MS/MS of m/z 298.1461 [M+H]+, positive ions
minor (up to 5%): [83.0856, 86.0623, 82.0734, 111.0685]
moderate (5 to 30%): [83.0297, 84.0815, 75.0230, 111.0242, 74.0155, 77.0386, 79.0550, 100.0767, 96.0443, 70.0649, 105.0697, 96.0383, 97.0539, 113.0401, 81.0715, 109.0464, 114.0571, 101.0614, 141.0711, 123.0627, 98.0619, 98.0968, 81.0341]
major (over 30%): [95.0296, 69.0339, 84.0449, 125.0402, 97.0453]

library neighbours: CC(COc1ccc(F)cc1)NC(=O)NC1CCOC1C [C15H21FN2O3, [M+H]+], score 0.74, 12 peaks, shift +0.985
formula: C15H20FNO4
precursor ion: C15H21FNO4+
groups: ester; amide; methoxy; benzene ring; aryl fluoride
smiles: COC(=O)C(C)CC(=O)NCC(C)Oc1ccc(F)cc1
name: methyl 3-{[2-(4-fluorophenoxy)propyl]carbamoyl}-2-methylpropanoate
instrument: Bruker timsTOF Pro 2
collision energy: 60 eV
ccs: 170.2
